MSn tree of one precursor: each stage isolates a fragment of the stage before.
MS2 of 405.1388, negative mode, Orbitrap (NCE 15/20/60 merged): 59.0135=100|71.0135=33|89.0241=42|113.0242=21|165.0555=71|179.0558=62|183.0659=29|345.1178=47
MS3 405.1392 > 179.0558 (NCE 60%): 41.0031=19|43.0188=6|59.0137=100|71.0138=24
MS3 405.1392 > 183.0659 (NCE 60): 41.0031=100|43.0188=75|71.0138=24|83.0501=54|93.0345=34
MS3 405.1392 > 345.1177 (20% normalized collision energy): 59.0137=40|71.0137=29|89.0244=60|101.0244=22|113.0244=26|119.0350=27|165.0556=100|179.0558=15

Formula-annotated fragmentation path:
C17H25O11- -(C11H14O5)-> C6H11O6-
C17H25O11- -(C8H14O7)-> C9H11O4-
C17H25O11- -(C2H4O2)-> C15H21O9-
1. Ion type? [M-H]-
2. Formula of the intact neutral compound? C17H26O11
3. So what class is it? Prenol lipids / Terpene glycosides
4. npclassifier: Terpenoids / Monoterpenoids / Iridoids monoterpenoids
5. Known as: 8-O-Acetylharpagide
6. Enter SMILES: CC(=O)OC1(C)CC(O)C2(O)C=COC(OC3OC(CO)C(O)C(O)C3O)C12
